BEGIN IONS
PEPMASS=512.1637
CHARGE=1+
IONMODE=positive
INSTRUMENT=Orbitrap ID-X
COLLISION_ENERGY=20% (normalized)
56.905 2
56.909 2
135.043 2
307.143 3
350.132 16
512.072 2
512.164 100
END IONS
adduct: [M+H]+
candidate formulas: C29H25N3O4S (-0.3 ppm), C17H28F2N7O5PS (-2.8 ppm), C14H23F6N9O3S (+3.0 ppm), C25H21N9O2S (+5.0 ppm); 202 CHNOPSFCl formulas within 5 ppm
formula: C29H25N3O4S
fragments: 350.132 C20H20N3OS+
groups: amide; benzene ring; thiazole
smiles: c1cc(CC(=O)Nc2nc(-c3ccc4c(c3)CCN4C(=O)c3ccccc3C)c(C)s2)cc2c1OCO2
